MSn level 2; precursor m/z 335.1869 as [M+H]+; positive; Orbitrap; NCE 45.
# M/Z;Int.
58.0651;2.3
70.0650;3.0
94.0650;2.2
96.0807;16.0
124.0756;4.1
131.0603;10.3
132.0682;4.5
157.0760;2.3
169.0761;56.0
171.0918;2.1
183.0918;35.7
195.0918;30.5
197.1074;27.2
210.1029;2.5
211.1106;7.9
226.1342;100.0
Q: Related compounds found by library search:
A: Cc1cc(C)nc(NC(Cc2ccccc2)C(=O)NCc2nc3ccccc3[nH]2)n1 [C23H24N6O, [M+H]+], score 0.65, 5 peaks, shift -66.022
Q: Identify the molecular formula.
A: C20H22N4O
Q: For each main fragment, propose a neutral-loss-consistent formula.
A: 226.1342 C14H16N3+, 197.1074 C13H13N2+, 195.0918 C13H11N2+, 183.0918 C12H11N2+, 169.0761 C11H9N2+, 132.0682 C8H8N2+, 131.0603 C8H7N2+, 96.0807 C6H10N+
Q: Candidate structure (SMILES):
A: c1cnc2nc(C3CCN(Cc4cc(C5CC5)on4)CC3)ccc2c1
